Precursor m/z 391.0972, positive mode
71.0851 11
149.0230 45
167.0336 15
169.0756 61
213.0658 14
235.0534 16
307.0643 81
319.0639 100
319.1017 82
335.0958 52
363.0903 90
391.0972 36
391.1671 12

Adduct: [M+H]+
Formula: C19H14N6O2S
Smiles: CCOC(=O)c1nnn2c1nc(Sc1nc3ccccc3[nH]1)c1ccccc12
Instrument: Orbitrap ID-X
Collision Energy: NCE 15%
